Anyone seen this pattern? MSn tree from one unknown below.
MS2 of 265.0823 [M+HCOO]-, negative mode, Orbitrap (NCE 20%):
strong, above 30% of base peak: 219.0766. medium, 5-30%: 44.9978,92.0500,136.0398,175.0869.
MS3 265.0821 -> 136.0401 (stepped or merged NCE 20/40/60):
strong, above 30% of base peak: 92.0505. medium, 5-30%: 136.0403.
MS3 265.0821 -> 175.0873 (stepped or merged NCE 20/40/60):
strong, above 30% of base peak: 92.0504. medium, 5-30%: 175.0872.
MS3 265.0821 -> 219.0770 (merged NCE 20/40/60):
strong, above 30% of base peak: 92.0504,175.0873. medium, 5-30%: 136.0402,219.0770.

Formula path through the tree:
C12H13N2O5- -(C5H7NO3)-> C7H6NO2-
C12H13N2O5- -(C2H2O4)-> C10H11N2O-
C12H13N2O5- -(CH2O2)-> C11H11N2O3-
{"formula": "C11H12N2O3", "smiles": "C(=O)(O)c1ccc(NC(=O)NC2CC2)cc1"}
